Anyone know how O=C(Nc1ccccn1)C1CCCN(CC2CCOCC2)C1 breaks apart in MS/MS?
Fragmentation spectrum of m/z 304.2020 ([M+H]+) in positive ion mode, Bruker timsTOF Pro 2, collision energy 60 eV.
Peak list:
s (above 30% of base peak)	78.0347 [C5H4N+],95.0616 [C5H7N2+],97.0655 [C6H9O+],99.0809 [C6H11O+],107.0612 [C6H7N2+],161.0716 [C9H9N2O+]
m (5-30%)	77.0396 [C6H5+],79.0550 [C6H7+],81.0706 [C6H9+],84.0816 [C5H10N+],94.0657 [C6H8N+],96.0810 [C6H10N+],112.0764 [C6H10NO+],119.0612 [C7H7N2+],121.0406 [C6H5N2O+],124.0763 [C7H10NO+],131.0611 [C8H7N2+],133.0767 [C8H9N2+],149.0714 [C8H9N2O+],150.1285 [C10H16N+]
CCS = 176.2
